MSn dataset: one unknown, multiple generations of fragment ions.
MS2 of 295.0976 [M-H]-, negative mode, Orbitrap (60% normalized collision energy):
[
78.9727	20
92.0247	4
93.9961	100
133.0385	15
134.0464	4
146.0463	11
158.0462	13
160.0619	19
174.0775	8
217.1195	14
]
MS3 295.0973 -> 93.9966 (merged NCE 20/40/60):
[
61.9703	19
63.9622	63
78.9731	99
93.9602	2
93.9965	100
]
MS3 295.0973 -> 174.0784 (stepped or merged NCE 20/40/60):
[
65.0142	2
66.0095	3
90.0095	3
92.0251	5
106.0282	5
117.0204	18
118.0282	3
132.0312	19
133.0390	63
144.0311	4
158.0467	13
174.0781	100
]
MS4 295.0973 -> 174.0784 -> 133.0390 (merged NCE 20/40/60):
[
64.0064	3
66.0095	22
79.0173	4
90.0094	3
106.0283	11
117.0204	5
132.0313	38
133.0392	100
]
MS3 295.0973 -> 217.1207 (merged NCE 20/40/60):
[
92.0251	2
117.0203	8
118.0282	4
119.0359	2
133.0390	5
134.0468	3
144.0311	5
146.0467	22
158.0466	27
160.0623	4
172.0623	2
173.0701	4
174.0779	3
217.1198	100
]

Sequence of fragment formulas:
C11H15N6O2S- -(C10H11N5)-> CH4NO2S-
C11H15N6O2S- -(C3H7NO2S)-> C8H8N5- -(C3H5)-> C5H3N5-
C11H15N6O2S- -(CH2O2S)-> C10H13N6-
- what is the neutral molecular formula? C11H16N6O2S
- Give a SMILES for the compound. CC1CN(c2ncnc3nc[nH]c23)CCN1S(C)(=O)=O
